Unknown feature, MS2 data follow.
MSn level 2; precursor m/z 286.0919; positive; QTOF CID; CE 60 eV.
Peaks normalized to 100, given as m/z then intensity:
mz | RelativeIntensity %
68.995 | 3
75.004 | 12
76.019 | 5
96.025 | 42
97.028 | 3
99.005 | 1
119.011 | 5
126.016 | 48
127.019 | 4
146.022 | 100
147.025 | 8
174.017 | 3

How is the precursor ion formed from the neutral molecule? [M+H]+. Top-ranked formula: C11H10F3N5O. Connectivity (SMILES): Cn1nc(C)nc1NC(=O)c1ccc(C(F)(F)F)nc1.
